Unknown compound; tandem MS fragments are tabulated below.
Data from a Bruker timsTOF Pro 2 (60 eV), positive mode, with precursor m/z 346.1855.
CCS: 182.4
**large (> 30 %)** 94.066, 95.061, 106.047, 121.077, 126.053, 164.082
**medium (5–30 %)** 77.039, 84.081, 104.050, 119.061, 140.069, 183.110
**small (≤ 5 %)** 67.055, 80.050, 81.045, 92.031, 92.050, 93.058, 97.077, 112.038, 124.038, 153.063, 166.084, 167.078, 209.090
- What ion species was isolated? [M+H]+
- So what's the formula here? C15H22F3N5O
- Connectivity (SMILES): CC1CN(C(=O)NC2CCc3[nH]cnc3C2)CCN1CC(F)(F)F
- Compound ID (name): 3-methyl-N-(4,5,6,7-tetrahydro-1H-1,3-benzodiazol-5-yl)-4-(2,2,2-trifluoroethyl)piperazine-1-carboxamide
